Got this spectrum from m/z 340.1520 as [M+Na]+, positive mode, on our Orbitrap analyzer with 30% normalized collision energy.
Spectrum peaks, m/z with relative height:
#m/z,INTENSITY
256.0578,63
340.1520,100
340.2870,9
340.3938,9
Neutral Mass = 317.1627
Formula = C18H23NO4
Fragments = 256.0578 C12H11NNaO4+
Rdbe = 8
Class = Furopyridines
Np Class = Alkaloids / Anthranilic acid alkaloids / Quinoline alkaloids
Smiles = COc1c2c(nc3occc13)C(CC=C(C)C)(OC)C(O)CC2
Name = Haplophyllidine
